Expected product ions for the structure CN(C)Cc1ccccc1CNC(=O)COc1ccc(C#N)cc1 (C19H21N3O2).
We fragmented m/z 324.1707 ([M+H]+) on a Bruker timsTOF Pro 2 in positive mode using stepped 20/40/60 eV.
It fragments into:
m/z,intensidade
77.039,7.9
91.055,7.1
93.070,6.3
102.034,40.7
104.050,13.0
105.071,34.6
117.058,4.9
118.066,37.4
120.082,24.9
130.041,6.2
132.045,21.9
132.082,30.0
144.082,15.6
161.084,13.8
279.113,57.1
324.171,100.0
CCS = 183.2
